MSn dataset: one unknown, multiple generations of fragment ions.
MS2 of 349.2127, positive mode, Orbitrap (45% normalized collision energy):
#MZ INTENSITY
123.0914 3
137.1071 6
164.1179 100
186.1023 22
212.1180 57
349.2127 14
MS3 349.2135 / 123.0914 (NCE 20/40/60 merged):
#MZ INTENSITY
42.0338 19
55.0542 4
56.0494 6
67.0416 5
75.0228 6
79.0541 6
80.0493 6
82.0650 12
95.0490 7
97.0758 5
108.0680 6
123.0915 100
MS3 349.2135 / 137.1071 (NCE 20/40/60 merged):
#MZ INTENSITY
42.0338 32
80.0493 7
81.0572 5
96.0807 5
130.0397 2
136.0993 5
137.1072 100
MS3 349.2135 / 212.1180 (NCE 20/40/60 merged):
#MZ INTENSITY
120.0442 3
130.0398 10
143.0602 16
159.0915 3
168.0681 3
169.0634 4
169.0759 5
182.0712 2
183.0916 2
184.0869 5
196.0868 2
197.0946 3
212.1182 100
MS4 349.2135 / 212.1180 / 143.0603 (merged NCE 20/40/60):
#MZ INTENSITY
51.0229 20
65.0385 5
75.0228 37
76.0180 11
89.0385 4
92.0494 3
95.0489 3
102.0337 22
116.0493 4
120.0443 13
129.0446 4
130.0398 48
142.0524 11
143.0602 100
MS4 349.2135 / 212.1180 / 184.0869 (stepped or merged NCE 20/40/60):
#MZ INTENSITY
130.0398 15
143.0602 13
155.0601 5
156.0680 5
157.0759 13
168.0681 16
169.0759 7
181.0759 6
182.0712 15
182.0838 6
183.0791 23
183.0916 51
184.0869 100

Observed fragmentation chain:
C20H25N6+, minus C13H14N4 gives C7H11N2+
C20H25N6+, minus C7H11N3 gives C13H14N3+, minus C4H7N gives C9H7N2+
C20H25N6+, minus C7H11N3 gives C13H14N3+, minus C2H4 gives C11H10N3+
Adduct	[M+H]+
Formula	C20H24N6
Name	2-methyl-3-[4-(2,5,6-trimethylpyrimidin-4-yl)piperazin-1-yl]quinoxaline
Smiles	Cc1nc(C)c(C)c(N2CCN(c3nc4ccccc4nc3C)CC2)n1
